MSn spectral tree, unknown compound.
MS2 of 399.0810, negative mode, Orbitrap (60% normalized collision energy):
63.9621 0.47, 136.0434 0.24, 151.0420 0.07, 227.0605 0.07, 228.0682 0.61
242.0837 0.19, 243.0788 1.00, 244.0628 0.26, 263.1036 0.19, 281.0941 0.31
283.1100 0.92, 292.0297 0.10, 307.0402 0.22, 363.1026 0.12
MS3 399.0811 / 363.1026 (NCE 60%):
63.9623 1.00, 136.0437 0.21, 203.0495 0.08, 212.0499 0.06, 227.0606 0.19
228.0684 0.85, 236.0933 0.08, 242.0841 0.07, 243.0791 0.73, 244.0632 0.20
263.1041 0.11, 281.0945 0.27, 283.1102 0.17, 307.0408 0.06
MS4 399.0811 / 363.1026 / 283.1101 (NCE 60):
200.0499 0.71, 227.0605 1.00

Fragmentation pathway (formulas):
C15H17ClFN6O2S-, minus ClH gives C15H16FN6O2S-
ADDUCT	[M+Cl]-
FORMULA	C15H17FN6O2S
CLASS	Bipyridines and oligopyridines
SMILES	c1(-c2cc(F)c3nc(N)nn3c2)cncc(S(=O)(=O)NC(C)(C)C)c1
